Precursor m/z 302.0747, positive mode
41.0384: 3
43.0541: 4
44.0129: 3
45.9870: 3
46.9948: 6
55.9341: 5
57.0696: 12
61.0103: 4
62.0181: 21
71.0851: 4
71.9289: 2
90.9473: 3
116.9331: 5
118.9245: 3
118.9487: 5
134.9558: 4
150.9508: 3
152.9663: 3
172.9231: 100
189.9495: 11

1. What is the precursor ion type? [M+H]+
2. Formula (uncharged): C13H20BrNO2
3. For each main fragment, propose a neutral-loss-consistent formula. 189.9495 C5H5BrNO2+; 172.9231 C5H2BrO2+; 118.9487 C3H4Br+; 116.9331 C3H2Br+; 71.0851 C5H11+; 57.0696 C4H9+; 44.0129 CH2NO+; 43.0541 C3H7+
4. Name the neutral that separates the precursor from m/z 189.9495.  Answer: C8H16
5. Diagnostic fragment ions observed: 57.0696 = butyl cation
6. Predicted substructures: amide; furan; aryl bromide
7. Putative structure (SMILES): CC(C)CCCC(C)NC(=O)c1ccc(Br)o1
8. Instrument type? Orbitrap ID-X
9. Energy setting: NCE 60%
